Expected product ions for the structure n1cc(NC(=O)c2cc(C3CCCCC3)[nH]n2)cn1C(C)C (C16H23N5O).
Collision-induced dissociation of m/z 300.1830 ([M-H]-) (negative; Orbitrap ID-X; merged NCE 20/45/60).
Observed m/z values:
**dominant, above 30% of base peak** 149.1080	300.1830
**intermediate, 5-30%** 108.0202
**minor, below 5%** 40.0190	65.0144	81.0456	230.1169
